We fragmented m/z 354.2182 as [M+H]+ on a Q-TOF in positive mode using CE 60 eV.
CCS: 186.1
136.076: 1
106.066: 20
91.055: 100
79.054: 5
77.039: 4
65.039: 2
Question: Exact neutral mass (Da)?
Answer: 353.2103
Question: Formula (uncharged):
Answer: C21H27N3O2
Question: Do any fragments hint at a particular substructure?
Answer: 91.055 = benzyl/tropylium; 77.039 = phenyl
Question: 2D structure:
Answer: Cc1ccc(C(=O)N(C)CC2(O)CCN(Cc3ccccc3)C2)nc1C
